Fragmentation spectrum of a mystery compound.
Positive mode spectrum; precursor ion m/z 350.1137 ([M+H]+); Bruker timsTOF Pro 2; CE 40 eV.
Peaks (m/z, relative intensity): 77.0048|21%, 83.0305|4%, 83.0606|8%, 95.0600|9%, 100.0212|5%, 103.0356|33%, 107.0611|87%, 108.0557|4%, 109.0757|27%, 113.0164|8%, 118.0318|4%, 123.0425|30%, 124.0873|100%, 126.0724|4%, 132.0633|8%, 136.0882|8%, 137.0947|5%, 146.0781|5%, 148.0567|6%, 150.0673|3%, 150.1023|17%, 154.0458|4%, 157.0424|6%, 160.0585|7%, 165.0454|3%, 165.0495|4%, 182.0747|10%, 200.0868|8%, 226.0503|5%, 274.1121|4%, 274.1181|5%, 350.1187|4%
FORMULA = C14H18F3N3O2S
SMILES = Cn1cc(C2CS(=O)CCN2C(=O)CC2(C(F)(F)F)CC2)cn1
